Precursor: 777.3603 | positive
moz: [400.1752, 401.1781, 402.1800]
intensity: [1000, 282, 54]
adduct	[2M+Na]+
neutral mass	377.1852
formula	C21H23N5O2
precursor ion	C42H46N10NaO4+
fragments	400.1752 C21H23N5NaO2+
instrument	Bruker timsTOF Pro 2
collision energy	40 eV
ccs	269.1
